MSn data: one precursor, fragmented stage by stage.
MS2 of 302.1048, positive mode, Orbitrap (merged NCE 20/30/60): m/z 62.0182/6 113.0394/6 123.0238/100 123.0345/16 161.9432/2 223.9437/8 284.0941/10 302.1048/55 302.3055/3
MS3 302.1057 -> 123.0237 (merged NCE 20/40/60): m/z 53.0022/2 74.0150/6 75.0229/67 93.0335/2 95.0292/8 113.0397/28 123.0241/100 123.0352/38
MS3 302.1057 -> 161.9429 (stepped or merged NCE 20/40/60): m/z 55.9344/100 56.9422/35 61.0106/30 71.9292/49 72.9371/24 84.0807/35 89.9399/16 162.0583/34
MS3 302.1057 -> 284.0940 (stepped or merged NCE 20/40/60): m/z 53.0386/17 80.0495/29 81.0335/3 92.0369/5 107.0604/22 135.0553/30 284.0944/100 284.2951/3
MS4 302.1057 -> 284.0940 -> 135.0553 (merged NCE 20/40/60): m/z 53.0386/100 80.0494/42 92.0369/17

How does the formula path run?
C14H13FN5O2+ -(C7H9N5O)-> C7H4FO+
C14H13FN5O2+ -(H2O)-> C14H11FN5O+
So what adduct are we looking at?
[M+H]+
Formula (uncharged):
C14H12FN5O2
Structure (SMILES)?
Cc1nc2nc(NC(=O)c3ccccc3F)[nH]n2c(=O)c1C
